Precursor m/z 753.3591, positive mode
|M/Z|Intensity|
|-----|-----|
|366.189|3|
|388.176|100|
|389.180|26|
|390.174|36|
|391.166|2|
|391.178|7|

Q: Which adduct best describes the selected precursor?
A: [2M+Na]+
Q: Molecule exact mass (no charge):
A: 365.1870
Q: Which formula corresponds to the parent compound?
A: C19H28ClN3O2
Q: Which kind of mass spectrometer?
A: Bruker timsTOF Pro 2
Q: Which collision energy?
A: 20 eV
Q: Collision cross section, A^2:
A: 265.3
